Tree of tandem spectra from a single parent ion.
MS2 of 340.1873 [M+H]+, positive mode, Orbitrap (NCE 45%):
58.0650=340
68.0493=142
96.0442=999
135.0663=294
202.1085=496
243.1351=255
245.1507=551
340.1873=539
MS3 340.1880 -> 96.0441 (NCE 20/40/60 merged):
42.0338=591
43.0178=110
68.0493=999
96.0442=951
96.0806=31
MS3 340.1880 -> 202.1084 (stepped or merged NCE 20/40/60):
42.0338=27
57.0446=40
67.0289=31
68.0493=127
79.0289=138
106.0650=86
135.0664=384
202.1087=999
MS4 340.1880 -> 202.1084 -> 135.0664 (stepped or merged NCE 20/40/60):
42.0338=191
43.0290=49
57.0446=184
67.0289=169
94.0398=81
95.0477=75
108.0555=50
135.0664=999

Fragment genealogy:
C17H22N7O+ -(C12H16N6)-> C5H6NO+
C17H22N7O+ -(C7H10N2O)-> C10H12N5+ -(C4H5N)-> C6H7N4+
- Molecular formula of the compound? C17H21N7O
- Enter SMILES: c1c(C)noc1CN1CC2CN(c3ccc4nnc(C)n4n3)CC2C1
